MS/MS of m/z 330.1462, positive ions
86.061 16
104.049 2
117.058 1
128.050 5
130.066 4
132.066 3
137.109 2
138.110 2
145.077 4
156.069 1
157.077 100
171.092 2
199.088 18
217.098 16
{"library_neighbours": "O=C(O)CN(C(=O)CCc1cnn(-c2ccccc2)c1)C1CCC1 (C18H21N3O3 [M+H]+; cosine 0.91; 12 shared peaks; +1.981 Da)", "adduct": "[M+H]+", "formula": "C17H19N3O4", "fragments": "199.088 C12H11N2O+, 157.077 C10H9N2+, 145.077 C9H9N2+, 128.050 C9H6N+, 86.061 C4H8NO+", "groups": "carboxylic acid; amide; benzene ring; morpholine; pyrazole", "smiles": "O=C(O)C1COCCN1C(=O)CCc1cnn(-c2ccccc2)c1", "instrument": "Bruker timsTOF Pro 2", "collision_energy": "40 eV"}
